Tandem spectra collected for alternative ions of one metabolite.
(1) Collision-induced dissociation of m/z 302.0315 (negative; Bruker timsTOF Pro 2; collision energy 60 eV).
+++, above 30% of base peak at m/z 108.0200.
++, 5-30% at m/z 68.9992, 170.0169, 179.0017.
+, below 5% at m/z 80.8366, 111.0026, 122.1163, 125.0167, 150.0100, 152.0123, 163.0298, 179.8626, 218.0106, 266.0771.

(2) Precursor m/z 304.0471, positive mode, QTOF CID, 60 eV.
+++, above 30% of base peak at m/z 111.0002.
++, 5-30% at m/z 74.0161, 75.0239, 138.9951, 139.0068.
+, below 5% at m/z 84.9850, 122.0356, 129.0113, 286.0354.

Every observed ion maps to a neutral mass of 303.0388 from 302.0315 as [M-H]-; 303.0398 from 304.0471 as [M+H]+.
{"formula": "C12H9ClF3N3O", "fragments": "from the [M-H]- precursor, 170.0169 C6H2F2N3O-, 108.0200 C4H2N3O-", "smiles": "O=C(Nc1ccn(CC(F)(F)F)n1)c1ccc(Cl)cc1"}
